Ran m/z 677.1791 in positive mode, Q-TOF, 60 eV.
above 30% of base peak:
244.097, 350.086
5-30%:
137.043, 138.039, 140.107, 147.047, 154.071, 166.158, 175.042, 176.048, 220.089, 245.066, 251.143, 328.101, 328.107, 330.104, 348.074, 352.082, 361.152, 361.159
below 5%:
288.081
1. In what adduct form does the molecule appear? [2M+Na]+
2. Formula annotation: C15H21NO3S2
3. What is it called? 3-{2-oxo-2-[2-(thiophen-2-yl)pyrrolidin-1-yl]ethyl}-1lambda6-thiane-1,1-dione
4. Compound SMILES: O=C(CC1CCCS(=O)(=O)C1)N1CCCC1c1cccs1
